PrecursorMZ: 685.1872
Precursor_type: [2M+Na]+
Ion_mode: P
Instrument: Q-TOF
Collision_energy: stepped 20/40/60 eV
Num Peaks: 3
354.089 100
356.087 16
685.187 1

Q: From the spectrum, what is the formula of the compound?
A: C15H19ClFNO4
